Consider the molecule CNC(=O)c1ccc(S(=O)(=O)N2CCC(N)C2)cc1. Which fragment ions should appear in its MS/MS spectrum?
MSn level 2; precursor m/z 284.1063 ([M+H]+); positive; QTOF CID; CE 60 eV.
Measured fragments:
(73.0087,43); (74.0164,174); (75.0242,665); (77.0395,99); (79.0550,26); (85.0773,28); (103.0189,999); (106.0660,127)
CCS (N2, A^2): 173.1
